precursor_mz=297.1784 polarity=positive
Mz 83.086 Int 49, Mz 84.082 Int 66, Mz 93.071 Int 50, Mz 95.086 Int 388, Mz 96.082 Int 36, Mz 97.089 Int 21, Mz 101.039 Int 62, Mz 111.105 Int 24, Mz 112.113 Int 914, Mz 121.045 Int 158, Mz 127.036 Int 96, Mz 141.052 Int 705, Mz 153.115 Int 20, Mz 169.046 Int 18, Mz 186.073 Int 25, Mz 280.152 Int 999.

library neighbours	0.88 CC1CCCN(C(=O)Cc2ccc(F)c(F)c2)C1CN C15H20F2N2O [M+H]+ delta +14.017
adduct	[M+H]+
neutral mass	296.1700
formula	C16H22F2N2O
diagnostic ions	84.082 = tetrahydropyridinium (piperidine type)
smiles	CC1CCCN(C(=O)CCc2cc(F)ccc2F)C1CN
instrument	Bruker timsTOF Pro 2
collision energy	40 eV
ccs	163.1
